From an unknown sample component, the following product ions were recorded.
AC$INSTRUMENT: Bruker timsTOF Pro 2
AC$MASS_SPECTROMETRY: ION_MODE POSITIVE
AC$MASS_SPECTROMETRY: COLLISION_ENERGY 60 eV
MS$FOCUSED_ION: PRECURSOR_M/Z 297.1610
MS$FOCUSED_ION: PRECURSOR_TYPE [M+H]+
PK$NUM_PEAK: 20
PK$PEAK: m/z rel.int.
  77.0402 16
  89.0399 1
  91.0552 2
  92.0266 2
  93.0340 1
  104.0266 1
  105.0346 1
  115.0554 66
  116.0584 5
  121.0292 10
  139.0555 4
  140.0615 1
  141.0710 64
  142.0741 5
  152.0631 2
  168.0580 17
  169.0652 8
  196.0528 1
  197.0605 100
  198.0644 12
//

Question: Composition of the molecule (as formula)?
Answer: C18H20N2O2
Question: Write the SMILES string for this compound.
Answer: NC1CCCN(C(=O)c2ccccc2Oc2ccccc2)C1
